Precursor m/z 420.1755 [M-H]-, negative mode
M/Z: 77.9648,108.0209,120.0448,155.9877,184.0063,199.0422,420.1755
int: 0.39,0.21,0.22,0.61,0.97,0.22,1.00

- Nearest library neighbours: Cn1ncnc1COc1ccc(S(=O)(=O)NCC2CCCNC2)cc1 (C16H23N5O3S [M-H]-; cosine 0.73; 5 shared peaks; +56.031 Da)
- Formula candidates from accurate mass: C21H28FN3O3S (-1.8 ppm), C22H29FNO4P (+2.3 ppm), C15H34Cl2FN5OS (-4.1 ppm), C26H28ClNO2 (+4.6 ppm); 66 CHNOPSFCl formulas within 5 ppm
- Formula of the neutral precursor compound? C21H28FN3O3S
- What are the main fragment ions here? 77.9648 NO2S-
- m/z 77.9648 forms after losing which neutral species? C21H27FN2O
- Which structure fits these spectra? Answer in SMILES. CCCOc1ccc(S(=O)(=O)NCCN2CCN(c3ccc(F)cc3)CC2)cc1
- MS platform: Orbitrap ID-X
- Which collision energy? NCE 20/60 merged
